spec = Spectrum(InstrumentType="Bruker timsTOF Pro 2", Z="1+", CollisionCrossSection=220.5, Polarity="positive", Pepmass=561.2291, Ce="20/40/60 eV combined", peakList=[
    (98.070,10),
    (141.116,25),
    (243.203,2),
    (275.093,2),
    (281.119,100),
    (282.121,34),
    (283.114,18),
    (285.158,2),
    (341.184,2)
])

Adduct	[2M+H]+
Formula	C11H16N6OS
Fragments	281.119 C11H17N6OS+, 98.070 C4H8N3+
Smiles	Cc1csc(NC(=O)N(C)Cc2nnc(C)n2C)n1
